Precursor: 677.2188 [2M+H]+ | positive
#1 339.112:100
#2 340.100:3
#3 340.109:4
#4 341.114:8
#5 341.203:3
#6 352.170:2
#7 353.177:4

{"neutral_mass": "338.1049", "formula": "C14H18N4O4S", "fragments": "339.112 C14H19N4O4S+", "instrument": "Bruker timsTOF Pro 2", "collision_energy": "20 eV", "ccs": "251.1"}
